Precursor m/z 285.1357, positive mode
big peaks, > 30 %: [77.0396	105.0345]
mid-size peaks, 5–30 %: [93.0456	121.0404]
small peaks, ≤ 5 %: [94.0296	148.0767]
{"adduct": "[M+H]+", "formula": "C15H16N4O2", "smiles": "Cc1ncncc1C(=O)NCCNC(=O)c1ccccc1", "instrument": "Bruker timsTOF Pro 2", "collision_energy": "60 eV"}
